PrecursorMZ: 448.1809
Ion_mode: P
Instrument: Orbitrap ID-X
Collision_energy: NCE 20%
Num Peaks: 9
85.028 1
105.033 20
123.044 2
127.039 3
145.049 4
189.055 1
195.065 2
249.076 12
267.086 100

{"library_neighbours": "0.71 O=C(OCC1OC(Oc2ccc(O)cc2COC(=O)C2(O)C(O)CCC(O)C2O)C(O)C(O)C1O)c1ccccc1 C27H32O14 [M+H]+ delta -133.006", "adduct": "[M+NH4]+", "candidate_formulas": "C19H26O11 (-1.0 ppm), C18H24F2N4O4S (-3.6 ppm), C18H30ClF2O5P (-3.9 ppm), C14H28FN4O6PS (+4.5 ppm); 104 CHNOPSFCl formulas within 5 ppm", "formula": "C19H26O11", "fragments": "267.086 C13H15O6+, 249.076 C13H13O5+, 145.049 C6H9O4+, 105.033 C7H5O+", "diagnostic_ions": "105.033 = benzoyl", "class": "Organooxygen compounds / Carbohydrates and carbohydrate conjugates", "groups": "ester; alcohol; glycoside; benzene ring", "smiles": "O=C(OCC1OC(OC2COC(CO)C(O)C2O)C(O)C(O)C1O)c1ccccc1"}
